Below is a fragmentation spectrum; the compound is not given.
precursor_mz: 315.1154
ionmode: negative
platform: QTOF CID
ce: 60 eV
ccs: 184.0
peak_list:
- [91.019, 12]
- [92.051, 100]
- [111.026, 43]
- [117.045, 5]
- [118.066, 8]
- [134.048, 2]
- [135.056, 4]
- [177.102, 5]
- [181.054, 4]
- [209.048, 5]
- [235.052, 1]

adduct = [M-H]-
formula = C17H17FN2O3
rdbe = 10
smiles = CC(C)NC(=O)c1ccc(NC(=O)c2ccc(O)cc2F)cc1
name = 2-fluoro-4-hydroxy-N-{4-[(propan-2-yl)carbamoyl]phenyl}benzamide
